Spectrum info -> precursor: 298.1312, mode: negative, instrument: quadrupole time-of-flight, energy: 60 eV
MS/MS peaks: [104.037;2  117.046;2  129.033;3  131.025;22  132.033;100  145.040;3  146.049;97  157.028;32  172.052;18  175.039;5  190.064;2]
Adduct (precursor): [M-H]-. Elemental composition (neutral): C15H17N5O2. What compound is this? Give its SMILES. Cc1c(CNC(=O)c2ccc3c(c2)[nH]c(=O)n3C)cnn1C.
